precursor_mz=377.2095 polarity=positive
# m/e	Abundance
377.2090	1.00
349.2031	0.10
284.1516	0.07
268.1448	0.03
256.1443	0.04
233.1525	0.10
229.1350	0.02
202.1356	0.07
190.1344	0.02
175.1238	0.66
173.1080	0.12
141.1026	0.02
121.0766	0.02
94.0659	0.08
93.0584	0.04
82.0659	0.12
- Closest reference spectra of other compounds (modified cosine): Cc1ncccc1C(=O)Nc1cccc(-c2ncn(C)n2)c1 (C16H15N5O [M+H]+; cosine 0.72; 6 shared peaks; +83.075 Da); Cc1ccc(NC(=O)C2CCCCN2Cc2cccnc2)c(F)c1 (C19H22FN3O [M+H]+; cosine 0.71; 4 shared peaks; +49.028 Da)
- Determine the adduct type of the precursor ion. [M+H]+
- Candidate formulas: C23H27F3O (+2.2 ppm), C17H32N2O5S (-2.6 ppm), C21H24N6O (+2.8 ppm), C25H28O3 (-4.3 ppm), C17H32F4O2S (-9.8 ppm); 59 CHNOPSFCl formulas within 10 ppm
- What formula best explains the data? C21H24N6O
- Give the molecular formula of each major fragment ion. 202.1356 C12H16N3+, 175.1238 C11H15N2+, 173.1080 C11H13N2+, 94.0659 C6H8N+, 82.0659 C5H8N+
- Deduced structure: O=C(Cn1cc(-c2ccccc2)nn1)NC1CCN(Cc2cccnc2)CC1
- Instrument: Bruker timsTOF Pro 2
- CE: 20 eV
- CCS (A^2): 190.0
